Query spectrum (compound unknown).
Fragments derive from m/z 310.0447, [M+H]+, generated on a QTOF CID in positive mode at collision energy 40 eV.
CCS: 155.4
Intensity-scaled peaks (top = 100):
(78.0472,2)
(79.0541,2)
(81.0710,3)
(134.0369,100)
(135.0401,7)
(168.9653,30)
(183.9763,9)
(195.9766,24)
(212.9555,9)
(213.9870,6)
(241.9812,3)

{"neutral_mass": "309.0364", "precursor_ion": "C14H17BrNO2+", "fragments": "213.9870 C8H9BrNO+; 212.9555 C8H6BrO2+; 195.9766 C8H7BrN+; 183.9763 C7H7BrN+; 168.9653 C7H6Br+; 134.0369 C8H6O2+", "formula": "C14H16BrNO2", "smiles": "O=C(O)C(c1ccccc1Br)N1CCC2CC2C1"}
